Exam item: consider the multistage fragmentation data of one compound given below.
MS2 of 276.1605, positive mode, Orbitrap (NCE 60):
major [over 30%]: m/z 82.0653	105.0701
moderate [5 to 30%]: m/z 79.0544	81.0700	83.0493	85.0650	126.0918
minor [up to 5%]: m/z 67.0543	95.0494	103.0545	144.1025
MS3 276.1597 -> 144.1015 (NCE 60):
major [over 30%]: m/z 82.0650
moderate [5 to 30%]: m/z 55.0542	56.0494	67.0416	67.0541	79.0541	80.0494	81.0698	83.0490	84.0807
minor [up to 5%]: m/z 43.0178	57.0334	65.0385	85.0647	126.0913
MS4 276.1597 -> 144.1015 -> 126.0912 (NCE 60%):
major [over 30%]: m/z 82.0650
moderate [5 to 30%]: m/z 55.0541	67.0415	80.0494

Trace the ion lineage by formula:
C16H22NO3+ -(C9H8O)-> C7H14NO2+ -(H2O)-> C7H12NO+
Adduct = [M+H]+
Formula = C16H21NO3
Smiles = Cc1ccccc1CC(=O)N1CCC(CC(=O)O)CC1
